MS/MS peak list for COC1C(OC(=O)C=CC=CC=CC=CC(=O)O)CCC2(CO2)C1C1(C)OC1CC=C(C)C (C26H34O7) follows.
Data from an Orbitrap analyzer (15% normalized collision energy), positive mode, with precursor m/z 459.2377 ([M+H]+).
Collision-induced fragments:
# +++ [above 30% of base peak]
131.049 [C9H7O+],177.055 [C10H9O3+],215.144 [C15H19O+]
# ++ [5-30%]
69.070 [C5H9+],91.054 [C7H7+],107.085 [C8H11+],109.065 [C7H9O+],125.096 [C8H13O+],131.085 [C10H11+],147.080 [C10H11O+],149.060 [C9H9O2+],187.148 [C14H19+],197.133,233.155 [C15H21O2+],247.171,265.182
